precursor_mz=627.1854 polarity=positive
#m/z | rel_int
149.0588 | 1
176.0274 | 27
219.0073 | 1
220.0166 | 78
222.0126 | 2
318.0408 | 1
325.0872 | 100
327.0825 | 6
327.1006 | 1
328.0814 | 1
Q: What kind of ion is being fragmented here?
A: [2M+Na]+
Q: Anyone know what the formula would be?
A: C17H18O3S
Q: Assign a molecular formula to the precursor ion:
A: C34H36NaO6S2+
Q: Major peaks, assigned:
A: 325.0872 C17H18NaO3S+; 220.0166 C9H9NaO3S+; 176.0274 C8H9NaOS+
Q: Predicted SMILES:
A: C(c1ccccc1C)S(=O)Cc1cccc2c1OCCO2
Q: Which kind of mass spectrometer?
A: Bruker timsTOF Pro 2
Q: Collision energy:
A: 40 eV
Q: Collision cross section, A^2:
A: 237.1
